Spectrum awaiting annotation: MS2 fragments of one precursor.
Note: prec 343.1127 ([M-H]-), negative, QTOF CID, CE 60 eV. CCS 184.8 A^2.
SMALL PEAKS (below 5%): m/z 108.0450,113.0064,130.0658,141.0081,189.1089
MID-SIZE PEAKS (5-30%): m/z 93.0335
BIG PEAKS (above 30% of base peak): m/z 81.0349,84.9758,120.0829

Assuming [M-H]-, what neutral mass results? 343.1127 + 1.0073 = 344.1200 Da.
Accurate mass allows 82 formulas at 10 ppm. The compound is C18H20N2O3S (+1.5 ppm, 10 rings plus double bonds).
With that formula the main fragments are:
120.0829 C8H10N-, loss of C10H9NO3S
93.0335 C6H5O-, loss of C12H14N2O2S
84.9758 C3HOS-, loss of C15H18N2O2
81.0349 C5H5O-, loss of C13H14N2O2S
Q: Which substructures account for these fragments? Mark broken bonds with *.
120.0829 *Nc1ccc(C)cc1C
81.0349 *c1ccc(C)o1
Spectrum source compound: Cc1ccc(NC(=O)C2CSCN2C(=O)c2ccc(C)o2)c(C)c1, C18H20N2O3S.
